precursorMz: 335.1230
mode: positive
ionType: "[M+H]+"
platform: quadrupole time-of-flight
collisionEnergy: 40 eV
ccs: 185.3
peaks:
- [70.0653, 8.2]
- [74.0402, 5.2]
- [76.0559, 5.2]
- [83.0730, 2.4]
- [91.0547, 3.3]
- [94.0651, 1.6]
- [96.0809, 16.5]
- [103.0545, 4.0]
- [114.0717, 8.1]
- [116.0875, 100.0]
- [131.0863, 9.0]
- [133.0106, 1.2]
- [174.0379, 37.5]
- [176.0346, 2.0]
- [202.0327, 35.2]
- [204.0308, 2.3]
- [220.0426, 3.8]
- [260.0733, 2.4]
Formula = C17H19FN2O2S
Smiles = c1sc(C)nc1-c1cccc(C(=O)OC2CCN(CCF)C2)c1
